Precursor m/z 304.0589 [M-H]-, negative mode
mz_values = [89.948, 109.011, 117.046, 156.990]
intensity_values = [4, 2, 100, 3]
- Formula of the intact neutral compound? C14H15N3OS2
- Any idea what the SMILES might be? CC(Sc1nnc(C2CC2)s1)C(=O)Nc1ccccc1
- Assigned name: 2-[(5-cyclopropyl-1,3,4-thiadiazol-2-yl)sulfanyl]-N-phenylpropanamide
- Which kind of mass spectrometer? Bruker timsTOF Pro 2
- Collision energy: 60 eV
- CCS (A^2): 172.9
